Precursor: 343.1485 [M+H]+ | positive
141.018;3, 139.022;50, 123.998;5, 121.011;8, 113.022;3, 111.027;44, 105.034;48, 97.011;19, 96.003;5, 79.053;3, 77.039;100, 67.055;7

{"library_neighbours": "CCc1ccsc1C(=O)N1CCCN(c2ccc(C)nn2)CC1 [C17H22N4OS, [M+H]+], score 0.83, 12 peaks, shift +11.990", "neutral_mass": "342.1402", "formula": "C19H22N2O2S", "diagnostic_ions": "105.034 = benzoyl; 77.039 = phenyl", "smiles": "N1(C(=O)c2ccccc2)CCC(NC(=O)c2sccc2CC)CC1", "name": "N-(1-benzoylpiperidin-4-yl)-3-ethylthiophene-2-carboxamide", "instrument": "Bruker timsTOF Pro 2", "collision_energy": "60 eV", "ccs": "184.2"}
